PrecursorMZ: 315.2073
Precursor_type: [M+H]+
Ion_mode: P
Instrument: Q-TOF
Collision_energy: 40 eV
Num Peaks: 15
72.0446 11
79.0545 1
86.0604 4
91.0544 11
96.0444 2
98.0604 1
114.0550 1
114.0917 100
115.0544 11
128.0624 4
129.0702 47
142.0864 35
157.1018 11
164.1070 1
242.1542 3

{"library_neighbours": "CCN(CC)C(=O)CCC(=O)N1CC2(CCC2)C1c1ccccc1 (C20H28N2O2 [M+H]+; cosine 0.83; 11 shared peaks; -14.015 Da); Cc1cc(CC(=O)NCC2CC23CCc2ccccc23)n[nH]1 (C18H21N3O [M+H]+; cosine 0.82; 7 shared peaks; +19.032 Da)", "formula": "C19H26N2O2", "precursor_ion": "C19H27N2O2+", "fragments": "157.1018 C12H13+, 142.0864 C7H12NO2+, 129.0702 C10H9+, 115.0544 C9H7+, 114.0917 C6H12NO+, 91.0544 C7H7+, 86.0604 C4H8NO+, 72.0446 C3H6NO+", "smiles": "CCNC(=O)CCCC(=O)N1CC2(CCC2)C1c1ccccc1", "name": "N-ethyl-5-oxo-5-{1-phenyl-2-azaspiro[3.3]heptan-2-yl}pentanamide"}
